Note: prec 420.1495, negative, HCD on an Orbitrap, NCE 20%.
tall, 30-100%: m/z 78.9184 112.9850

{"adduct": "[M+Cl]-", "candidate_formulas": "C21H24FN3O3 (-0.2 ppm), C12H26F2N7O3P (-0.5 ppm), C13H28FN5O5S (+1.5 ppm), C11H25F2N9O2S (-4.9 ppm); 38 CHNOPSFCl formulas within 5 ppm", "formula": "C21H24FN3O3", "precursor_ion": "C21H24ClFN3O3-"}
